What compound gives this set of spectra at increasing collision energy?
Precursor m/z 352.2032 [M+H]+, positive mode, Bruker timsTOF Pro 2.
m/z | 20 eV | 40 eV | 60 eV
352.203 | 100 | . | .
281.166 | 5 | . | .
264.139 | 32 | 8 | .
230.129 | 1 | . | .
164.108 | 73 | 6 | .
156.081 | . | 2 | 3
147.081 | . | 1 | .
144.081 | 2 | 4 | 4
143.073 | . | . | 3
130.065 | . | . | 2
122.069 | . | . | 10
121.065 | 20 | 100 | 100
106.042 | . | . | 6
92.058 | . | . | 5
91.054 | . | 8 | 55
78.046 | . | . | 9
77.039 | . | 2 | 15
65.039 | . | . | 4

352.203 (C21H26N3O2+) is most intense at low collision energy but is overtaken by 121.065 (C8H9O+) at high collision energy.
Fragments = 164.108 C10H14NO+; 121.065 C8H9O+; 91.054 C7H7+; 77.039 C6H5+
Formula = C21H25N3O2
Smiles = c1ccc(CN(C)CC(=O)NCCc2c[nH]c3ccccc23)cc1OC
